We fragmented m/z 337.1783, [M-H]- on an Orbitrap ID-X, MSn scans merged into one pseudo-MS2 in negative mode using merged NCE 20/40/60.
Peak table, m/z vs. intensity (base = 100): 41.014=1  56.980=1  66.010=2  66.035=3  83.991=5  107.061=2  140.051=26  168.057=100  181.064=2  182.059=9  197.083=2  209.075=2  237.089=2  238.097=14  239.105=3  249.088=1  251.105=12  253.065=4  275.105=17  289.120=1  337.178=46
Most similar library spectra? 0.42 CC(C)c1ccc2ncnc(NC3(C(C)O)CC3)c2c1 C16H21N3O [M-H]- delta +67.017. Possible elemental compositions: C18H22N6O (+0.2 ppm), C20H25F3O (-0.5 ppm), C18H30N2S2 (+1.6 ppm), C17H26F4O2 (-3.9 ppm); 20 CHNOPSFCl formulas within 5 ppm. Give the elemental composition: C18H22N6O. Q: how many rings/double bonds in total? 11. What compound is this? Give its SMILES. COC1CCN(c2nnc(-c3cc(-c4ccccc4)n[nH]3)n2C)CC1.
